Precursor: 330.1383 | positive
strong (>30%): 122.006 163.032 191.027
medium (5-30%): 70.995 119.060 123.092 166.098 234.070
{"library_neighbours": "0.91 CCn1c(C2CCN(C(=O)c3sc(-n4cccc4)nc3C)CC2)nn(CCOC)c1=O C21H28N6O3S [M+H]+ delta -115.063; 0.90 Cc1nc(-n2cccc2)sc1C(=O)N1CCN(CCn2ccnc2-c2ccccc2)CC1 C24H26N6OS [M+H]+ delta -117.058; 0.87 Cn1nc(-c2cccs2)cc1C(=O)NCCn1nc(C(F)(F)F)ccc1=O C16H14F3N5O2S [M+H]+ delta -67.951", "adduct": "[M+H]+", "neutral_mass": "329.1310", "candidate_formulas": "C16H19N5OS (0.0 ppm), C16H25ClNO2P (-0.4 ppm), C12H22ClF2N3O3 (-2.3 ppm), C18H20ClN3O (+4.7 ppm); 22 CHNOPSFCl formulas within 5 ppm", "formula": "C16H19N5OS", "name": "N-[2-(3,5-dimethyl-1H-pyrazol-1-yl)ethyl]-5-methyl-2-(1H-pyrrol-1-yl)-1,3-thiazole-4-carboxamide", "smiles": "Cc1cc(C)n(CCNC(=O)c2nc(-n3cccc3)sc2C)n1", "instrument": "Orbitrap ID-X", "collision_energy": "60% (normalized)"}
